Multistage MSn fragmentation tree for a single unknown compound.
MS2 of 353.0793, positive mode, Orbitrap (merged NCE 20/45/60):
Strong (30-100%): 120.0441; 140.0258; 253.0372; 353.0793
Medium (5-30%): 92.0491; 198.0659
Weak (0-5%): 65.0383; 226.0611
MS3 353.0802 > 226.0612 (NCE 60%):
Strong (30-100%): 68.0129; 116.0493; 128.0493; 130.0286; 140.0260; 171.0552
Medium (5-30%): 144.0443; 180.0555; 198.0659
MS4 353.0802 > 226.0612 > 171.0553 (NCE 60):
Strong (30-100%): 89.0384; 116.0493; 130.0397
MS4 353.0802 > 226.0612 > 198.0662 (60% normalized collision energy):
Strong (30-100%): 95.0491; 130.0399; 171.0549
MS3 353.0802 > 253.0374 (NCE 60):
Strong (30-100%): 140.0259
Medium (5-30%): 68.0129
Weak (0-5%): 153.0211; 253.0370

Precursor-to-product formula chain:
C18H14ClN4O2+ -(C6H6ClN)-> C12H8N3O2+ -(C2HNO)-> C10H7N2O+
C18H14ClN4O2+ -(C6H6ClN)-> C12H8N3O2+ -(CO)-> C11H8N3O+
Q: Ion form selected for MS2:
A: [M+H]+
Q: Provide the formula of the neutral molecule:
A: C18H13ClN4O2
Q: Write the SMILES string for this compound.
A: NC1=C(c2nc(=O)c3ccccc3[nH]2)C(=O)CN1c1ccc(Cl)cc1
